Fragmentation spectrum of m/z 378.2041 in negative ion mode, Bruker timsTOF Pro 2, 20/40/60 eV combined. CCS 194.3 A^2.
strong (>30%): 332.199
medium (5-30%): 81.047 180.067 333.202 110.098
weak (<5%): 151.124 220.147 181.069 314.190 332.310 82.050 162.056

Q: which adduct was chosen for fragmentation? [M+HCOO]-. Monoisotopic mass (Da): 333.2052. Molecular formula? C18H27N3O3. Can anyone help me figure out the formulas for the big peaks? 332.199 C18H26N3O3-, 180.067 C9H10NO3-, 81.047 C4H5N2-. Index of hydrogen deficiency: 7. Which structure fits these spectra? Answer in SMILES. CCC(CC)n1nc(C)cc1C(=O)NC1CC2CC(C(=O)O)CC21.
